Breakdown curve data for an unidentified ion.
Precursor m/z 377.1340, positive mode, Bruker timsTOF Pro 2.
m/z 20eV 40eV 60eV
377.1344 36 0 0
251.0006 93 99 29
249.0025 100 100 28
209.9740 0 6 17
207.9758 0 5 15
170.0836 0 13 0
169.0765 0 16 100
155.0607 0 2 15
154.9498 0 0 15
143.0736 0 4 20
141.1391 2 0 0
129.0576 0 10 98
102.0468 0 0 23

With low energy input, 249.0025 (C11H10BrN2+) is the prominent product ion; with high energy input, 169.0765 (C11H9N2+) is.
{"adduct": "[M+H]+", "formula": "C18H25BrN4", "smiles": "CNCC1CCCN(Cc2cn(-c3ccc(Br)cc3)nc2C)C1"}
